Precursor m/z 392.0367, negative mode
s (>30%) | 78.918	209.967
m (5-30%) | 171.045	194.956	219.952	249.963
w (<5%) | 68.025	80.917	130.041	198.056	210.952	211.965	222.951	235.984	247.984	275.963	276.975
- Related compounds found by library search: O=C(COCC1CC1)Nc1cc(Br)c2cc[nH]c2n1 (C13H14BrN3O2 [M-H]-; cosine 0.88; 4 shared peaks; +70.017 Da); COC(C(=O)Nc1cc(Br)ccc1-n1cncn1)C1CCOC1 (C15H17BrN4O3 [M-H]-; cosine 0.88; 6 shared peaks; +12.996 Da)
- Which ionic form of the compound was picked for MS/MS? [M-H]-
- what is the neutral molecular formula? C15H16BrN5O3
- Precursor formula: C15H15BrN5O3-
- Major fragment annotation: 249.963 C9H5BrN3O-; 219.952 C8H3BrN3-; 78.918 Br-
- Marker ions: 78.918 = bromide
- What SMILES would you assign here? CC(=O)N1CC(OCC(=O)Nc2cc(Br)ccc2-n2cncn2)C1
- Compound: 2-[(1-acetylazetidin-3-yl)oxy]-N-[5-bromo-2-(1H-1,2,4-triazol-1-yl)phenyl]acetamide
- MS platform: Bruker timsTOF Pro 2
- Energy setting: 60 eV
- Collision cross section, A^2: 194.1
